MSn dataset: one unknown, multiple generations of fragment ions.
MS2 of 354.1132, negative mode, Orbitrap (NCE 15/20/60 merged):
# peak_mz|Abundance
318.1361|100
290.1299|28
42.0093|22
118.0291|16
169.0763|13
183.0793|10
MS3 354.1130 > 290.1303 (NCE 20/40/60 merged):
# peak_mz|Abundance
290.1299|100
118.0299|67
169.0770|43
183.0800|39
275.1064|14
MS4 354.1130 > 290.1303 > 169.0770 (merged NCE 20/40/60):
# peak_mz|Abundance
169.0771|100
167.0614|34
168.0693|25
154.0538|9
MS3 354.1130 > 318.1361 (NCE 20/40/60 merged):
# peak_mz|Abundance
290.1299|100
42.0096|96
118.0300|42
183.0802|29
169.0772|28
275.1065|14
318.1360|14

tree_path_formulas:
C18H17ClN5O- -(ClH)-> C18H16N5O-
- The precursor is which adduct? [M+Cl]-
- What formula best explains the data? C18H17N5O
- Annotation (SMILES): O(C)c1ccc(-n2nnnc2-c2c[nH]c3c(C)c(C)ccc23)cc1
